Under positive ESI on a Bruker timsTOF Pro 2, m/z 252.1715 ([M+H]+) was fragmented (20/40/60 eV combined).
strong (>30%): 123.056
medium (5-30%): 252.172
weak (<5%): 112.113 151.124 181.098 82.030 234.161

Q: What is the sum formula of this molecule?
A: C13H21N3O2
Q: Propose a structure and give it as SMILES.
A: Cc1c(C(=O)N2CC(C)OC(C)(C)C2)cnn1C
Q: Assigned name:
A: 4-(1,5-dimethyl-1H-pyrazole-4-carbonyl)-2,2,6-trimethylmorpholine
